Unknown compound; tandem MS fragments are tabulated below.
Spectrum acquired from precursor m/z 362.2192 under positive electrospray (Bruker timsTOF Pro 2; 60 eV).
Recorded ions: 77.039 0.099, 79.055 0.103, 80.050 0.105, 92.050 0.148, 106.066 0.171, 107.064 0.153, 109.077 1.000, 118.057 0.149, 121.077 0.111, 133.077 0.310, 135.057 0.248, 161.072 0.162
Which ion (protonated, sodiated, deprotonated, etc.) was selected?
[M+H]+
Neutral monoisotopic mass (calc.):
361.2114
Best-fit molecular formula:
C18H27N5O3
Structure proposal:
COCCn1nc2c(c1C(=O)NCc1[nH]nc(C)c1C)CC(C)OC2C
